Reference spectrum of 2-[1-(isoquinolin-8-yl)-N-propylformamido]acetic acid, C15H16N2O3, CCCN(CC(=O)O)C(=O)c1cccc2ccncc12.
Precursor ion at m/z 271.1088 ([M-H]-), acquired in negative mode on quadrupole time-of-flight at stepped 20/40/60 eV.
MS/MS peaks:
128.051 / 999 C9H6N-
227.119 / 181 C14H15N2O-
225.102 / 151 C14H13N2O-
271.109 / 107 C15H15N2O3-
182.047 / 81 C11H6N2O-
115.054 / 76
199.124 / 27 C13H15N2-
CCS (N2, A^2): 167.1
